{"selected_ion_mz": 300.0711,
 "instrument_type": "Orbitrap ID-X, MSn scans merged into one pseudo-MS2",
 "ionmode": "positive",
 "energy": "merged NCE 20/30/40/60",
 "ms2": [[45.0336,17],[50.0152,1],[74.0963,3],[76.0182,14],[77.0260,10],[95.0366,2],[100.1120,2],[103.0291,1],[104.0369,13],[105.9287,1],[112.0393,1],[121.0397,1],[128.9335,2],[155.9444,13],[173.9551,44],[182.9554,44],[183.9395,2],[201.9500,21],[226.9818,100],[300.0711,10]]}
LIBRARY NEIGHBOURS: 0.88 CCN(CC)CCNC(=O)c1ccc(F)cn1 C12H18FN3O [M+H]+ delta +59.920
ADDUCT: [M+H]+
FORMULA: C12H18BrN3O
NEUTRAL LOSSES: C4H11N (diethylamine) to 226.9818
SMILES: CCN(CC)CCNC(=O)c1ccc(Br)cn1
